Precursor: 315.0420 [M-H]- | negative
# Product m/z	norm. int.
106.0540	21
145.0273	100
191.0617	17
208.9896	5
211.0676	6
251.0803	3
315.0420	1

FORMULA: C13H11F3N2O2S
FRAGMENTS: 208.9896 C7H4F3O2S-; 145.0273 C7H4F3-; 106.0540 C6H6N2-
SMILES: Cc1ccncc1NS(=O)(=O)c1ccccc1C(F)(F)F
NAME: N-(4-methylpyridin-3-yl)-2-(trifluoromethyl)benzene-1-sulfonamide
INSTRUMENT: Bruker timsTOF Pro 2
COLLISION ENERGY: 40 eV
CCS: 159.3
